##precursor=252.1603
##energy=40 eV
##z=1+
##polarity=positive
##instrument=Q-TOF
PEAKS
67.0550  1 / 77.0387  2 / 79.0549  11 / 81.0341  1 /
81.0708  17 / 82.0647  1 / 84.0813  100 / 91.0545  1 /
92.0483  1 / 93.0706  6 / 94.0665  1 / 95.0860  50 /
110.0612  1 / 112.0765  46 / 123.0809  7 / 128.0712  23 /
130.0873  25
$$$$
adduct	[M+H]+
formula	C14H21NO3
smiles	O=C(O)C1CCCN(C(=O)CC2=CCCCC2)C1
